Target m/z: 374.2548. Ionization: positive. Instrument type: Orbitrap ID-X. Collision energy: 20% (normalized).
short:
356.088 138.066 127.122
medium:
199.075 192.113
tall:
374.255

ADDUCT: [M+H]+
FORMULA: C20H31N5O2
SMILES: CCN1CCN(CC#CCOC2CCN(c3nccn(C)c3=O)CC2)CC1
NAME: 3-(4-{[4-(4-ethylpiperazin-1-yl)but-2-yn-1-yl]oxy}piperidin-1-yl)-1-methyl-1,2-dihydropyrazin-2-one
